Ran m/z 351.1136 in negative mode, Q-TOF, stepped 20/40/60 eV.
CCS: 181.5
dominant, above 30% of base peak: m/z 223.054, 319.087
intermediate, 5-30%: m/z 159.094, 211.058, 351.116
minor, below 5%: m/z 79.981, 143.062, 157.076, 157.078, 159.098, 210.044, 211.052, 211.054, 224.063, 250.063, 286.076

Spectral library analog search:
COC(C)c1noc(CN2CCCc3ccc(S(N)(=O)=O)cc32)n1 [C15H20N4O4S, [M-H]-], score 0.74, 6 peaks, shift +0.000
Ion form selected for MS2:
[M-H]-
Give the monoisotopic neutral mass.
352.1205
Possible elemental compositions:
C15H20N4O4S (+1.0 ppm), C14H22ClFN2O5 (+2.1 ppm), C18H16F4N2O (+2.8 ppm), C9H20ClF3N6O3 (-8.2 ppm), C11H21F4N2O4P (+9.6 ppm); 88 CHNOPSFCl formulas within 10 ppm
What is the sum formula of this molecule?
C15H20N4O4S
Annotated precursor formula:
C15H19N4O4S-
Give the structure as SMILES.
COCCc1noc(CN2CCCc3ccc(S(N)(=O)=O)cc32)n1
